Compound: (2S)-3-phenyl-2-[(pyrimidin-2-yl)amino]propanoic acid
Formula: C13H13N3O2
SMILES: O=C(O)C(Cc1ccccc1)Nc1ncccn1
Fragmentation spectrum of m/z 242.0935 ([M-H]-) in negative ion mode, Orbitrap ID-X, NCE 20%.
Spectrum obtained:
242.0925 999 C13H12N3O2-
198.1026 36
147.0442 845
94.0403 166
91.0545 666
